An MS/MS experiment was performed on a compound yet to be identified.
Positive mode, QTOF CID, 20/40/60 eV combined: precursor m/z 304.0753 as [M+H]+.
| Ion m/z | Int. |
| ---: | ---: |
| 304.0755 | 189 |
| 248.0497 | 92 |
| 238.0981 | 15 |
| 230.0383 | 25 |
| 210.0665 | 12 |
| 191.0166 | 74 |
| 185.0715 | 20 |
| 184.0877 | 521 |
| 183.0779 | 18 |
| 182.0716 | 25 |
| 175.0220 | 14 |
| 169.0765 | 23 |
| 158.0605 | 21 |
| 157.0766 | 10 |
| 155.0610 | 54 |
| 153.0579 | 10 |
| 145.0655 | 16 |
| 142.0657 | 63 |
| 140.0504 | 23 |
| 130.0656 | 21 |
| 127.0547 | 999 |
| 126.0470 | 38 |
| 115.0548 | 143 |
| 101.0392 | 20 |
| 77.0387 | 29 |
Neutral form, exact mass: 303.0678
What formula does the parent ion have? C14H14N3O3S+
Assign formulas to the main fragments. 248.0497 C11H10N3O2S+, 191.0166 C10H7O2S+, 127.0547 C10H7+
Any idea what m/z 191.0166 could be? C10H7O2S+
What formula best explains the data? C14H13N3O3S
Structure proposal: CCc1nc(NS(=O)(=O)c2ccc3ccccc3c2)no1
